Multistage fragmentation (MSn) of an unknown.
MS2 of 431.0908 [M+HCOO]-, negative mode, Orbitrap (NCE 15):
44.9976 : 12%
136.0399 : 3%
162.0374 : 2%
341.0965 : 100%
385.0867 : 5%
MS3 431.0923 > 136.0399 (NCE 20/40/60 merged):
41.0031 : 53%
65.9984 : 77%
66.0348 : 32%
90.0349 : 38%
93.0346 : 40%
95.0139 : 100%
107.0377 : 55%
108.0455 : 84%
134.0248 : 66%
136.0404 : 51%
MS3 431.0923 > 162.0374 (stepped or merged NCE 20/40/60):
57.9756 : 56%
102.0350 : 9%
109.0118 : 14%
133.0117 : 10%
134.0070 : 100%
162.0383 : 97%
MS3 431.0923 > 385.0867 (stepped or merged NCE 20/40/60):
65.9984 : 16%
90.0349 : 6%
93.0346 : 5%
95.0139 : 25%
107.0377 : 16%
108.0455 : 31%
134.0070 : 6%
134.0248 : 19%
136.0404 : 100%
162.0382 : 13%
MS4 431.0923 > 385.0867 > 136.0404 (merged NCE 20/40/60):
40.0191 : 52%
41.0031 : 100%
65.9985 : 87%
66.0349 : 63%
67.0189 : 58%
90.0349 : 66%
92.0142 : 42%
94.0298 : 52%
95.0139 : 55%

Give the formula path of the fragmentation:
C20H19N2O7S- -(C13H13NO5S)-> C7H6NO2-
C20H19N2O7S- -(C11H11NO7)-> C9H8NS-
C20H19N2O7S- -(CH2O2)-> C19H17N2O5S- -(C12H11NO3S)-> C7H6NO2-
formula: C19H18N2O5S
smiles: CSc1ccccc1C(=O)NCC1CN(c2ccc3c(c2)OCO3)C(=O)O1
